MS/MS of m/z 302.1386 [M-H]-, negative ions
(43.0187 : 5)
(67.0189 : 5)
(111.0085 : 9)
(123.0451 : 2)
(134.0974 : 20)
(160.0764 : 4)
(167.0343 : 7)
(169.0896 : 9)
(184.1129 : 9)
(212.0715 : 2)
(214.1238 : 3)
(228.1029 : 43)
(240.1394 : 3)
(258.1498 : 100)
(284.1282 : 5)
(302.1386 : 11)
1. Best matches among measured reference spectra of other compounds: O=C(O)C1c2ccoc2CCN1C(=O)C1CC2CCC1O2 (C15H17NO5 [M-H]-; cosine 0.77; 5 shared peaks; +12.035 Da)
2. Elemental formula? C17H21NO4
3. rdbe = 8
4. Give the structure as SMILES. CCc1cccc(C)c1NC(=O)C1C2CCC(O2)C1C(=O)O
5. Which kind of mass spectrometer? Orbitrap ID-X, MSn scans merged into one pseudo-MS2
6. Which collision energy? stepped or merged NCE 20/30/40/60
